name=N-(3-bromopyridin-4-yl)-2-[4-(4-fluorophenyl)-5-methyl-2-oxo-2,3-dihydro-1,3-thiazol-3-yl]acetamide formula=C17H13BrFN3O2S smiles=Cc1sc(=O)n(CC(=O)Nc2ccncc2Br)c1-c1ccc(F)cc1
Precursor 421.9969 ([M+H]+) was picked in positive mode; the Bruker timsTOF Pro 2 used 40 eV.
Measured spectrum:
       m/z  INTENSITY assignment
================================
   162.072          3
   167.033          5
   172.971         56
   194.044        100  C10H9FNS+
   222.039         37 C11H9FNOS+
